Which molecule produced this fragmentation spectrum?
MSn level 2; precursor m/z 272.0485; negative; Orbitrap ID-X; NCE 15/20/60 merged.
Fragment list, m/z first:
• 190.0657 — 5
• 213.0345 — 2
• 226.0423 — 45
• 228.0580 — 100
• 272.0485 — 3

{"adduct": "[M-H]-", "neutral_losses": "CO2 (carbon dioxide) to 228.0580, CH2O2 (formic acid (or H2O + CO)) to 226.0423", "formula": "C15H12ClNO2", "smiles": "CC(C(=O)O)c1ccc2c(c1)[nH]c1ccc(Cl)cc12", "name": "carprofen"}
